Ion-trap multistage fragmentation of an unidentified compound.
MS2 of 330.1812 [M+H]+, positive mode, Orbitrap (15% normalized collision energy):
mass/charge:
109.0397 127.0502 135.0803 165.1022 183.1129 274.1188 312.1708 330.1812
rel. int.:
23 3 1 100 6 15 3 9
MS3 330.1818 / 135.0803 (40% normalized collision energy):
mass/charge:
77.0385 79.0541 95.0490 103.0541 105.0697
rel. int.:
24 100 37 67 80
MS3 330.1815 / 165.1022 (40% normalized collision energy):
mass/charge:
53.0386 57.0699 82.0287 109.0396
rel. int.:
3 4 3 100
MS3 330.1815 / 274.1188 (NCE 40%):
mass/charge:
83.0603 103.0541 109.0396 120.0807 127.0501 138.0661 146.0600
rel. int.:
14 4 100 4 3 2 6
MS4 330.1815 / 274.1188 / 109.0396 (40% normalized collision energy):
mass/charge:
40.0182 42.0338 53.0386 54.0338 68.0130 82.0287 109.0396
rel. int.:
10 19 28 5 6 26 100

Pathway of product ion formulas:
C18H24N3O3+, minus C9H13N3O2 gives C9H11O+
C18H24N3O3+, minus C9H11NO2 gives C9H13N2O+
C18H24N3O3+, minus C4H8 gives C14H16N3O3+, minus C9H11NO2 gives C5H5N2O+
{"formula": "C18H23N3O3", "smiles": "c1ccccc1C(CNC(=O)c1cnn(C(C)(C)C)c1C)C(=O)O"}
